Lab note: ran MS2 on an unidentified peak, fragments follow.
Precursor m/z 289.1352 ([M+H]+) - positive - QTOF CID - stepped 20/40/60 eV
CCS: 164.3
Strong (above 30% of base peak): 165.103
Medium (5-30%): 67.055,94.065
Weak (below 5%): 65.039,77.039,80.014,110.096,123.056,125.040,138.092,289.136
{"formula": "C16H17FN2O2", "smiles": "N#CC1(C(=O)N2CCOc3c(F)cccc3C2)CCCC1"}
